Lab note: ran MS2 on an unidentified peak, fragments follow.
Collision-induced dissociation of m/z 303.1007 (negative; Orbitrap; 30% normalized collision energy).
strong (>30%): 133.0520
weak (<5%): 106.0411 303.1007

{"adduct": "[M-H]-", "neutral_mass": "304.1073", "precursor_ion": "C16H11N6O-", "fragments": "133.0520 C6H5N4-", "formula": "C16H12N6O", "rdbe": "14", "groups": "amide; benzene ring; pyridine", "smiles": "Cc1nnc2ccc(C(=O)Nc3cccc4ncccc34)nn12"}
